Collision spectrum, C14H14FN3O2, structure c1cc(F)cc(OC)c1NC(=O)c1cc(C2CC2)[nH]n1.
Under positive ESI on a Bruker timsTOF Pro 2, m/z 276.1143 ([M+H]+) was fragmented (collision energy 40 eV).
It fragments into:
77.0390   38 = C6H5+
79.0543   3 = C6H7+
80.0497   3
135.0558   100 = C7H7N2O+
